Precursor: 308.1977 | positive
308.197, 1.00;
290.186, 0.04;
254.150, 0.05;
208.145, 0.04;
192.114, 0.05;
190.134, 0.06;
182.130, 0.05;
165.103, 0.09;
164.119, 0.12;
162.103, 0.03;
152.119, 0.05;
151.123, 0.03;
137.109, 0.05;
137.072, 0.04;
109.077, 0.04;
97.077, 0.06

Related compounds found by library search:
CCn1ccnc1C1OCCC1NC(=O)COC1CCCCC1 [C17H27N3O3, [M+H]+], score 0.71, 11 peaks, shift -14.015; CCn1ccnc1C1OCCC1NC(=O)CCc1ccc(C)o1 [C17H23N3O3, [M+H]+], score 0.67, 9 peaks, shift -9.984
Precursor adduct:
[M+H]+
Deduce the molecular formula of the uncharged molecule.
C16H25N3O3
Report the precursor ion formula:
C16H26N3O3+
What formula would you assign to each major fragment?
190.134 C11H16N3+, 165.103 C9H13N2O+, 164.119 C9H14N3+
Molecular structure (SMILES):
CCn1ccnc1C1OCCC1NC(=O)C(C)OCC1CC1
Instrument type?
Bruker timsTOF Pro 2
Collision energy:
20/40/60 eV combined
Collision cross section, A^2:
175.7
